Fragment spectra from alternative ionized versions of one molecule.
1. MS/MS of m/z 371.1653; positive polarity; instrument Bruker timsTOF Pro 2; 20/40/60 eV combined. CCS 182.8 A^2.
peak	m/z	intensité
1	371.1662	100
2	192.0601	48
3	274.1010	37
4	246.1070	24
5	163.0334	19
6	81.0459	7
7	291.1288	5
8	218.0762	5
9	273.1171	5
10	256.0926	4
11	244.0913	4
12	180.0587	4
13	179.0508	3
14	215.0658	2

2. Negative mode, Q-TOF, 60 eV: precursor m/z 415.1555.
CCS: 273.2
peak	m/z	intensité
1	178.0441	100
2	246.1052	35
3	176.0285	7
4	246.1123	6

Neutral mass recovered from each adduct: 370.1580 from 371.1653 as [M+H]+, 370.1573 from 415.1555 as [M+HCOO]-.
formula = C18H22N6OS
fragments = from the [M+HCOO]- precursor, 178.0441 C8H8N3S-; 176.0285 C8H6N3S-
smiles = n1cnc2sc(C)c(C)c2c1N1CCC(C(=O)NCc2c[nH]cn2)CC1
